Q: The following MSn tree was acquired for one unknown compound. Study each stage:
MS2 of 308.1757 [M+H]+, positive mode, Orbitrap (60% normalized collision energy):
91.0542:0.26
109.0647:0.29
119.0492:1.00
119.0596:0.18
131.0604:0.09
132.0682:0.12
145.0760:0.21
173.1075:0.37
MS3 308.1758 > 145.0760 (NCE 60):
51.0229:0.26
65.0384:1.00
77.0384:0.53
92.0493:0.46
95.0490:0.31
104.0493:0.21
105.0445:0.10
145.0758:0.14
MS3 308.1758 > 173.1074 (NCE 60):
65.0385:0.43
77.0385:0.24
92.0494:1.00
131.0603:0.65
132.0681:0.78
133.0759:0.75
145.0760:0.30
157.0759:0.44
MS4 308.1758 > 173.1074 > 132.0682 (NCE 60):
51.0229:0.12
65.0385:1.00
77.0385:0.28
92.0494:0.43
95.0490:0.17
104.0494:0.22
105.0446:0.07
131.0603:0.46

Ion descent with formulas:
C19H22N3O+ -(C10H13NO)-> C9H9N2+
C19H22N3O+ -(C8H9NO)-> C11H13N2+ -(C3H5)-> C8H8N2+
Which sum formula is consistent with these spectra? C19H21N3O
SMILES: CCCn1c(CNC(=O)c2cccc(C)c2)nc2ccccc21
